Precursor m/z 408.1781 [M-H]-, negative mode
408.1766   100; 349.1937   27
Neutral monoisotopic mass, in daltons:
409.1858
Possible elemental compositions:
C20H31N3O2S2 (-1.0 ppm), C28H27NS (-2.6 ppm), C13H29ClN9O2P (-4.1 ppm); 52 CHNOPSFCl formulas within 5 ppm
Neutral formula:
C20H31N3O2S2
What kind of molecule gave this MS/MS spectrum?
Benzenoids > Benzene and substituted derivatives > Benzenesulfonamides
Annotated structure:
CCCCCCCCCCCCc1ccc(S(=O)(=O)Nc2nncs2)cc1
Instrument:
Orbitrap ID-X
Collision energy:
20% (normalized)
